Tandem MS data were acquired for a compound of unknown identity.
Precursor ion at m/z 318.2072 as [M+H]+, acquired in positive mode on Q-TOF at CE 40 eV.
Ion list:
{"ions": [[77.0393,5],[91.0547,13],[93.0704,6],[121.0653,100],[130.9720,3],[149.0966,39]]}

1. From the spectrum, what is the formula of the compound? C19H27NO3
2. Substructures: amide, methoxy, benzene ring
3. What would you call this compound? N-[1-(4-methoxyphenyl)propan-2-yl]-N-methyl-6-oxaspiro[2.5]octane-1-carboxamide
4. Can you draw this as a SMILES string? COc1ccc(CC(C)N(C)C(=O)C2CC23CCOCC3)cc1
